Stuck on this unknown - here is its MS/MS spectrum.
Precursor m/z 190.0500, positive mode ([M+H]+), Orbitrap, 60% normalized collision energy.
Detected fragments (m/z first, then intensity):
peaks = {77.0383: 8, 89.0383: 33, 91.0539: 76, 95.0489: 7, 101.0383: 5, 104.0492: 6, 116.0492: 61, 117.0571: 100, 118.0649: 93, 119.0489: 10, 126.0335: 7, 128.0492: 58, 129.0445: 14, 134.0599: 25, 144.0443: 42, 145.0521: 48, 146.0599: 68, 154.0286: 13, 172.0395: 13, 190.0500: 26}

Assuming [M+H]+, subtracting the adduct gives 190.0500 - 1.0073 = 189.0427 Da for the neutral.
3 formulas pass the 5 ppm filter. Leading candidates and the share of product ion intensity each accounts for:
C10H7NO3 +0.7 ppm, 94%
C8H9F2NS +1.8 ppm, 46%
C5H10F3NOS -4.2 ppm, 0%
C10H7NO3 accounts for m/z 146.0599 as C9H8NO+, something the runner-up C8H9F2NS cannot do.
Final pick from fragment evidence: C10H7NO3, at +0.7 ppm, RDBE 8.
Fragment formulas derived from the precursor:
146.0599 C9H8NO+, loss of carbon dioxide (CO2)
128.0492 C9H6N+, loss of CH2O3
118.0649 C8H8N+, loss of C2O3
117.0571 C8H7N+, loss of C2HO3
116.0492 C8H6N+, loss of C2H2O3
Identify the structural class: Quinoline carboxylic acids
Conclusion: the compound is O=C(O)c1ccc(O)c2ncccc12, formula C10H7NO3.
